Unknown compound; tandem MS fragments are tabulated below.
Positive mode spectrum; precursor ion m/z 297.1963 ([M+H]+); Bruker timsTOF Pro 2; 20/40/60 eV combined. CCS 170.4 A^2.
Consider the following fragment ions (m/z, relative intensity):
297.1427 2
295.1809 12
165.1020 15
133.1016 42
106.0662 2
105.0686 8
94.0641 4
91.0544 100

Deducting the [M+H]+ adduct from the precursor gives 297.1963 - 1.0073 = 296.1890 Da.
Neutral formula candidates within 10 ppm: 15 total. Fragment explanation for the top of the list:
C19H24N2O +0.5 ppm, 100%
C16H25FN2O2 -3.3 ppm, 100%
C12H21FN8 +5.7 ppm, 100%
The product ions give C19H24N2O and C12H21FN8 the same support; formula: C19H24N2O (+0.5 ppm, RDBE 9).
Peak-by-peak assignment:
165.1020 C9H13N2O+, loss of C10H12
133.1016 C10H13+, loss of C9H12N2O
105.0686 C8H9+, loss of C11H16N2O
94.0641 C6H8N+, loss of C13H17NO
91.0544 C7H7+, loss of C12H18N2O; benzyl/tropylium
Putative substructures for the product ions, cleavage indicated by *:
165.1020 *N(C)CC(=O)Nc1ccccc1
133.1016 *C(c1ccccc1)C(C)C
94.0641 *Nc1ccccc1
91.0544 *C(*)c1ccccc1
Output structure CC(C)C(c1ccccc1)N(C)CC(=O)Nc1ccccc1, formula C19H24N2O.
